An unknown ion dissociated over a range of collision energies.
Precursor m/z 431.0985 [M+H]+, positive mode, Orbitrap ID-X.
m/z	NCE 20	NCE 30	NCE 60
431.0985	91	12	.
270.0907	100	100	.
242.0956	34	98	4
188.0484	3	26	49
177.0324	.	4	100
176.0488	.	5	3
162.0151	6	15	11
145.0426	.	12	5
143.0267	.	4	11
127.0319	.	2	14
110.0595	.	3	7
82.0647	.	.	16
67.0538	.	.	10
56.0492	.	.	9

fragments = 270.0907 C11H16N3O3S+, 242.0956 C10H16N3O2S+, 188.0484 C6H10N3O2S+, 162.0151 C4H8N3S2+, 145.0426 C5H9N2OS+, 143.0267 C5H7N2OS+, 82.0647 C5H8N+, 67.0538 C5H7+
formula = C15H22N6O3S3
name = 1-[(1-ETHYL-1H-IMIDAZOL-4-YL)SULFONYL]-N-[5-(ETHYLSULFANYL)-1,3,4-THIADIAZOL-2-YL]PIPERIDINE-4-CARBOXAMIDE
smiles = CCSc1nnc(NC(=O)C2CCN(S(=O)(=O)c3cn(CC)cn3)CC2)s1
